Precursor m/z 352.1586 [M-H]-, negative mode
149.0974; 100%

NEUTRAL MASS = 353.1661
CANDIDATE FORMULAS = C18H27NO4S (-0.6 ppm), C13H28ClN5O2S (+1.8 ppm), C11H27N7O2S2 (-2.5 ppm), C16H26F3NO2S (+6.3 ppm), C13H25ClFN5O3 (+8.2 ppm); 44 CHNOPSFCl formulas within 10 ppm
FORMULA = C18H27NO4S
FRAGMENTS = 149.0974 C10H13O-
SMILES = CC(C)(C)c1ccc(OCCNC(=O)CC2CCS(=O)(=O)C2)cc1
INSTRUMENT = Bruker timsTOF Pro 2
COLLISION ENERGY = 40 eV
CCS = 198.1
